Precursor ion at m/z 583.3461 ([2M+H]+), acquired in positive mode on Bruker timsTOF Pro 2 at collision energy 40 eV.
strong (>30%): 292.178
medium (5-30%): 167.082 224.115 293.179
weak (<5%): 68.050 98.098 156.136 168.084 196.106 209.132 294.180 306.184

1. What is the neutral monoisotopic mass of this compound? 291.1695
2. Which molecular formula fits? C14H21N5O2
3. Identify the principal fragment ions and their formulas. 292.178 C14H22N5O2+, 224.115 C9H14N5O2+, 167.082 C8H11N2O2+
4. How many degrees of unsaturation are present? 7
5. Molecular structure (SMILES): C1CCCC1N1CC(C(=O)NCc2cnnn2C)CC1=O
